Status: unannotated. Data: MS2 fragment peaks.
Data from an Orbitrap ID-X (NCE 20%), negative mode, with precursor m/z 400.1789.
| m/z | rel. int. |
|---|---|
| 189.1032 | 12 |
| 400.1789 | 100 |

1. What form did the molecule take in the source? [M+Cl]-
2. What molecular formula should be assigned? C22H27N3O2
3. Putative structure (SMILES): CC(C)(C)c1ccc(NC(=O)NCC2CC(=O)N(c3ccccc3)C2)cc1
